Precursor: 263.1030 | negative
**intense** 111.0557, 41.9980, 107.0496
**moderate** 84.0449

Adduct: [M-H]-
Formula: C13H16N2O4
Smiles: c1cccc(COC(=O)N2CCCC(C(=O)O)N2)c1
Instrument: Orbitrap ID-X
Collision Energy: 30% (normalized)
